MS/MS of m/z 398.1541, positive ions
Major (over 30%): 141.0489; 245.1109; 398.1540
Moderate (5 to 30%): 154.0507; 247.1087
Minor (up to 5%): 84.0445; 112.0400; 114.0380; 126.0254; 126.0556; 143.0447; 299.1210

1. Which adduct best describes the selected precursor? [M+H]+
2. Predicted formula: C21H23N3O3S
3. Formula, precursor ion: C21H24N3O3S+
4. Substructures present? amide, imide, benzene ring, thiazole
5. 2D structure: CN(C(=O)CCN1C(=O)CCC1=O)c1nc2c(s1)CC(c1ccccc1)CC2
6. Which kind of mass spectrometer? Bruker timsTOF Pro 2
7. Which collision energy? 20/40/60 eV combined
8. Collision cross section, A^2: 198.9
